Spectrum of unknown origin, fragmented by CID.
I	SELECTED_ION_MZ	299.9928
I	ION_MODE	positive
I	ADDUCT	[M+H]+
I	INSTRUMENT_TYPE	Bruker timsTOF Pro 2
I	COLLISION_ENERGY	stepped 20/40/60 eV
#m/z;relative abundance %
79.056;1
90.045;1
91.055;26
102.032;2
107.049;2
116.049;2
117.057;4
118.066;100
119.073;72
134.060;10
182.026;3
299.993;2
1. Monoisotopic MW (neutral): 298.9841
2. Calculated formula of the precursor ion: C12H11ClNO2S2+
3. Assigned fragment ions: 119.073 C8H9N+; 118.066 C8H8N+; 117.057 C8H7N+; 91.055 C7H7+
4. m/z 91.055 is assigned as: C7H7+
5. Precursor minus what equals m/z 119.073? C4H2ClO2S2
6. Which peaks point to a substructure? 91.055 = benzyl/tropylium
7. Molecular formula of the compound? C12H10ClNO2S2
8. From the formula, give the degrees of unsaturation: 8
9. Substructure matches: aniline nitrogen, sulfonamide, benzene ring, thiophene, aryl chloride
10. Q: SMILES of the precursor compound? O=S(=O)(c1ccc(Cl)s1)N1CCc2ccccc21
